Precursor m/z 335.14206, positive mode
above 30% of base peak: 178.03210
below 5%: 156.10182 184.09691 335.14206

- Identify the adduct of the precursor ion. [M+H]+
- Which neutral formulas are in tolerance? C16H24ClFO4 (+0.2 ppm), C15H24F2N2S2 (-0.3 ppm), C17H22N2O3S (-1.0 ppm), C9H21ClF2N6O3 (+4.8 ppm); 33 CHNOPSFCl formulas within 5 ppm
- So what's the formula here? C17H22N2O3S
- Which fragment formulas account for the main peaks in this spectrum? 178.03210 C9H8NOS+
- Functional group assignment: ester, amide, piperidine, thiophene
- Identify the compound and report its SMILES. CCOC(=O)C1CCN(C(=O)c2cc3sc(C)cc3n2C)CC1
- MS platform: Orbitrap ID-X
- Energy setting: NCE 20
